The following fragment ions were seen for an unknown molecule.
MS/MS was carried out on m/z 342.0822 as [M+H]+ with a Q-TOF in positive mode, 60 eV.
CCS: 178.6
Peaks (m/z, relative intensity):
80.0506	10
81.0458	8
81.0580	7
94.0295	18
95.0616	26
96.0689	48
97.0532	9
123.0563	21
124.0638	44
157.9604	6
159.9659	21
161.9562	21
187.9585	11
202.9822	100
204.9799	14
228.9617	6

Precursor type [M+H]+; M(neutral) = 342.0822 - 1.0073 = 341.0749 Da.
Allowing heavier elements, C14H20BrN3O2 fits at +3.0 ppm (RDBE 6).
Product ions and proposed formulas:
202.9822 C6H8BrN2O+, loss of C8H13NO
124.0638 C6H8N2O+, loss of C8H13BrNO
123.0563 C6H7N2O+, loss of C8H14BrNO
96.0689 C5H8N2+, loss of C9H13BrNO2
95.0616 C5H7N2+, loss of C9H14BrNO2
Here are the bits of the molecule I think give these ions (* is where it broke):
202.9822 *Nc1cc(=O)n(C)cc1Br
124.0638 *Nc1cc(=O)n(C)cc1*
123.0563 *Nc1cc(=O)n(C)cc1*
Note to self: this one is CC(C)C1(CNC(=O)Nc2cc(=O)n(C)cc2Br)CC1, C14H20BrN3O2.
